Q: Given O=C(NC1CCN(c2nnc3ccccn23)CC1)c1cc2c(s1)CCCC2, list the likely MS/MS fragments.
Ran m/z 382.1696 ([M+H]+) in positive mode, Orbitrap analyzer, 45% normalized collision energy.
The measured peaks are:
low, 0-5% at m/z 382.169 [C20H24N5OS+].
mid, 5-30% at m/z 244.119 [C12H14N5O+], 147.066 [C7H7N4+], 201.113 [C11H13N4+].
high, 30-100% at m/z 165.037 [C9H9OS+].
